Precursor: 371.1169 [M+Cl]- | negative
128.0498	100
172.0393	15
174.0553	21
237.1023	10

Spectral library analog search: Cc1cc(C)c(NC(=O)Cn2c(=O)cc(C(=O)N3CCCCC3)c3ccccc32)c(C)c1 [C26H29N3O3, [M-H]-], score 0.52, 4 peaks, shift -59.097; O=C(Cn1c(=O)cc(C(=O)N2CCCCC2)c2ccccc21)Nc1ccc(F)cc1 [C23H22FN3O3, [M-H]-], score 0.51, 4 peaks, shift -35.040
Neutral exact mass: 336.1474
Molecular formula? C20H20N2O3
Top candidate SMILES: COC(=O)c1cn(CC(=O)Nc2cccc(C)c2C)c2ccccc12
MS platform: Orbitrap ID-X
Energy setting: NCE 60%
